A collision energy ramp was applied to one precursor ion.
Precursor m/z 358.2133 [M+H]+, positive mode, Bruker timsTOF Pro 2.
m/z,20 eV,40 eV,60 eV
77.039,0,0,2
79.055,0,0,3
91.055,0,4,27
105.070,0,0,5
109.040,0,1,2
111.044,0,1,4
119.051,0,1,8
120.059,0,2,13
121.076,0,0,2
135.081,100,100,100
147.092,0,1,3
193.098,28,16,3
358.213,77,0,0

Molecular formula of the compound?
C20H27N3O3
Elucidated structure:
n1(C)ccnc1C1OCCCC1C(=O)N(C)Cc1ccc(OC)c(C)c1
